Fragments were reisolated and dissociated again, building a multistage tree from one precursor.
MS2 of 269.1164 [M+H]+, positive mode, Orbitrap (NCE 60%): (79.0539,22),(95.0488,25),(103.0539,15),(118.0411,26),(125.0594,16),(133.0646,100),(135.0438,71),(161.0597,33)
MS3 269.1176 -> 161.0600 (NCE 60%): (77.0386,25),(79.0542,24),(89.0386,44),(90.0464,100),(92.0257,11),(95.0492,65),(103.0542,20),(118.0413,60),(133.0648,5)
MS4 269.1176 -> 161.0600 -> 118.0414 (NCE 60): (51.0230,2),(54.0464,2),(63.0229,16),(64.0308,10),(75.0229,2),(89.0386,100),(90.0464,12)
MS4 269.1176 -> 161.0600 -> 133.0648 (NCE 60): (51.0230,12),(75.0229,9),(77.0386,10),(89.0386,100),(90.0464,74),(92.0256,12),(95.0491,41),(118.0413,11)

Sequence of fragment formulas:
C17H17O3+ -(C7H8O)-> C10H9O2+ -(C2H3O)-> C8H6O+
C17H17O3+ -(C7H8O)-> C10H9O2+ -(CO)-> C9H9O+
1. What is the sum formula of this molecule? C17H16O3
2. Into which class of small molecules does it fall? Chalcones and dihydrochalcones
3. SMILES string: c1cc(C(=O)C=Cc2ccc(OC)cc2)ccc1OC
4. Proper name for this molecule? 4,4'-Dimethoxychalcone
